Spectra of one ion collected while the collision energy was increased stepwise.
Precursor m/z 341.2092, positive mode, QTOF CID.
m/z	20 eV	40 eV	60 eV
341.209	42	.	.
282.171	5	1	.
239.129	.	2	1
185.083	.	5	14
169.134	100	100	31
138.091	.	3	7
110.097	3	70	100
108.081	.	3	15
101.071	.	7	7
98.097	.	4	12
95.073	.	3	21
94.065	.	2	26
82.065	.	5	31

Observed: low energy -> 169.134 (C9H17N2O+) base peak; high energy -> 110.097 (C7H12N+) base peak.
Adduct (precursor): [M+H]+. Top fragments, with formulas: 185.083 C10H9N4+; 169.134 C9H17N2O+; 110.097 C7H12N+; 108.081 C7H10N+; 98.097 C6H12N+; 95.073 C6H9N+; 94.065 C6H8N+; 82.065 C5H8N+. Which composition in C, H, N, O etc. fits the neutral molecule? C18H24N6O. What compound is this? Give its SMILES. C1CC(CN(C)c2nc3ccccn3c2C#N)CCN1CC(=O)NC. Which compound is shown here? 2-{4-[({3-cyanoimidazo[1,2-a]pyridin-2-yl}(methyl)amino)methyl]piperidin-1-yl}-N-methylacetamide.
